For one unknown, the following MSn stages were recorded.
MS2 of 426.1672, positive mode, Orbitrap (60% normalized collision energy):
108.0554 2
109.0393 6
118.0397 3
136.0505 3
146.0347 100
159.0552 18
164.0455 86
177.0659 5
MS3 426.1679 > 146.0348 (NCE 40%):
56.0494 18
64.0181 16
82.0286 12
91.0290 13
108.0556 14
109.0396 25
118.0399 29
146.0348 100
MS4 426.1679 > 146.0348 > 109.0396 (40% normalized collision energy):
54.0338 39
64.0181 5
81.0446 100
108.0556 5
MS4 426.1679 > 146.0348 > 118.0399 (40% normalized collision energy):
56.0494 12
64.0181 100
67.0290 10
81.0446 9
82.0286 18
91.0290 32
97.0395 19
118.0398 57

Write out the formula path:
C23H20N7O2+ -(C16H16N4O)-> C7H4N3O+ -(CO)-> C6H4N3+
Q: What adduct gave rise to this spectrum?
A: [M+H]+
Q: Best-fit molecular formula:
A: C23H19N7O2
Q: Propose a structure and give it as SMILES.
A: Cc1cc(NC(=O)c2nn(C)c3ccccc23)ccc1NC(=O)c1cnn2cccnc12
